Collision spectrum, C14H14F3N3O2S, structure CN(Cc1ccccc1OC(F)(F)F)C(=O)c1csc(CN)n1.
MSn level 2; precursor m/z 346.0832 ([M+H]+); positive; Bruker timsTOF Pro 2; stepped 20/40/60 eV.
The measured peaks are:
83.030 (16%); 109.045 (100%); 111.986 (15%) [C4H2NOS+]; 125.017 (3%) [C5H5N2S+]; 141.012 (5%) [C5H5N2OS+]; 143.028 (14%) [C5H7N2OS+]; 175.037 (79%) [C8H6F3O+]; 204.064 (17%) [C9H9F3NO+]; 243.060 (4%); 272.036 (6%); 329.058 (8%) [C14H12F3N2O2S+]; 346.084 (17%) [C14H15F3N3O2S+]
CCS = 169.4
